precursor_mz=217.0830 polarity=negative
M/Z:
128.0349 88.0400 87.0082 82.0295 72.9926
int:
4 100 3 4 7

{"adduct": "[M-H]-", "candidate_formulas": "C8H14N2O5 (0.0 ppm), C14H12F2 (-2.0 ppm), C11H19ClS (+3.1 ppm), C9H18N2S2 (-4.0 ppm)", "formula": "C8H14N2O5", "smiles": "NC(CCC(=O)NC(C)C(=O)O)C(=O)O", "name": "Gamma-Glutamylalanine", "instrument": "Orbitrap ID-X", "collision_energy": "60% (normalized)"}
